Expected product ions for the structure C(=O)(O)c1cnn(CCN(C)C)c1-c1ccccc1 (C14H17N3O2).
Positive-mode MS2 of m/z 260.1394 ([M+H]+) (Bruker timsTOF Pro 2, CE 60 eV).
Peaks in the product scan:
70.0662 / 191; 72.0818 / 1000; 77.0387 / 205; 89.0392 / 42; 91.0541 / 67; 101.0397 / 29; 104.0498 / 32; 115.0550 / 298; 116.0503 / 36; 127.0553 / 28; 128.0505 / 91; 129.0586 / 37; 130.0657 / 33; 140.0488 / 40; 154.0520 / 34; 155.0610 / 25; 168.0688 / 66; 171.0553 / 28; 197.0732 / 25
Collision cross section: 163.9
